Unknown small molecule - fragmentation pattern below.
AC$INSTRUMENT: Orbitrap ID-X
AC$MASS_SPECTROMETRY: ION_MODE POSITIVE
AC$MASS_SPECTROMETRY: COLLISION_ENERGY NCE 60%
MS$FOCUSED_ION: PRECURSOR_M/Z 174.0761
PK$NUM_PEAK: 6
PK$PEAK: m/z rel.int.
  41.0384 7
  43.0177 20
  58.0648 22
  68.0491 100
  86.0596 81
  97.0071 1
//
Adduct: [M+H]+
Monoisotopic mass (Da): 173.0688
Single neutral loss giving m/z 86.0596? C3H4O3
Formula: C7H11NO4
Unsaturation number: 3
Which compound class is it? Carboxylic acids and derivatives / Amino acids, peptides, and analogues
Elucidated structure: CC(=O)N1CC(O)CC1C(=O)O
